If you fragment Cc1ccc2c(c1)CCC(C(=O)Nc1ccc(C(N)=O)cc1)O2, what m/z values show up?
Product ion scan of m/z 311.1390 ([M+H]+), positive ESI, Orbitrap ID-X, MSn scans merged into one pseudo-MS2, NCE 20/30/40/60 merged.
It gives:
Product m/z	relative abundance (%)	label
65.039	13	C5H5+
91.054	19	C7H7+
94.065	11	C6H8N+
119.085	40	C9H11+
120.044	30	C7H6NO+
137.071	81	C7H9N2O+
147.080	100	C10H11O+
311.140	21	C18H19N2O3+
